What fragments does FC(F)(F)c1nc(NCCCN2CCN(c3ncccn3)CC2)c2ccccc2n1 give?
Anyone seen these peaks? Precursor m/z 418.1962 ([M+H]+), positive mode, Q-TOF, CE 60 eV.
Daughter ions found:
78.015 | 11
84.081 | 3
95.061 | 3
122.072 | 23
129.045 | 3
141.045 | 2
148.087 | 18
150.103 | 4
169.076 | 2
179.042 | 5
197.033 | 11
199.048 | 3
206.053 | 52
226.059 | 100
234.084 | 5
254.091 | 26
Ion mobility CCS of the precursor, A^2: 191.9
